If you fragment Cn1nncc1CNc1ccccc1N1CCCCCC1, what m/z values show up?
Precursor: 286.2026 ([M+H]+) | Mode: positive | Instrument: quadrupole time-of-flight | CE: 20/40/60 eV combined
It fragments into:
119.061 48 "C7H7N2+"; 130.066 48 "C9H8N+"; 132.069 34 "C8H8N2+";
133.077 26 "C8H9N2+"; 145.077 34 "C9H9N2+"; 147.092 43 "C9H11N2+";
187.124 70 "C12H15N2+"; 190.148 100 "C12H18N2+"; 203.155 53 "C13H19N2+";
286.204 52 "C16H24N5+"
Ion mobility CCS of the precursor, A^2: 162.9
